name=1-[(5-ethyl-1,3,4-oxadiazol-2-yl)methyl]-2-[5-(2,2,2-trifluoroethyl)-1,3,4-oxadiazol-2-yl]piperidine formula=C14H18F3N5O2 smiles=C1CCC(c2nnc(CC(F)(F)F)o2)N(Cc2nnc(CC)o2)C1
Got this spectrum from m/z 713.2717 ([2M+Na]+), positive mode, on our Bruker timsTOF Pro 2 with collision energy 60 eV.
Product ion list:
strong (>30%): 194.130
medium (5-30%): 96.081 [C6H10N+] 216.111 [C10H15N3NaO+]
CCS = 250.9
